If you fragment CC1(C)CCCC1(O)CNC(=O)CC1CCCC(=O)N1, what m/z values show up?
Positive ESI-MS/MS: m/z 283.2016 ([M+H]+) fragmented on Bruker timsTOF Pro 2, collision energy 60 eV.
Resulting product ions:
over 30%:
98.0604
5 to 30%:
67.0552,70.0661,79.0544,81.0709
up to 5%:
77.0391,109.1013
